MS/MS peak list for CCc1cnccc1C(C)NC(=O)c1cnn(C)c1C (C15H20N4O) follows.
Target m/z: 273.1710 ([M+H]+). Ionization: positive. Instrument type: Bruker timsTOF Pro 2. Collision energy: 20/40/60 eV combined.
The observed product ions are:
• {106.066, 59} (C7H8N+)
• {108.081, 75} (C7H10N+)
• {118.066, 100} (C8H8N+)
• {121.076, 74} (C7H9N2+)
• {123.056, 798} (C6H7N2O+)
• {134.097, 101} (C9H12N+)
• {135.093, 122} (C8H11N2+)
• {273.172, 1000} (C15H21N4O+)
Collision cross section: 171.9
